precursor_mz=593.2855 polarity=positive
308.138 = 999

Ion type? [2M+Na]+. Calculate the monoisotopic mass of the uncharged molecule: 285.1477. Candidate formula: C16H19N3O2. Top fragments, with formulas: 308.138 C16H19N3NaO2+. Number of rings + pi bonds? 9. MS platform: Bruker timsTOF Pro 2. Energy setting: stepped 20/40/60 eV. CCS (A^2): 237.3.
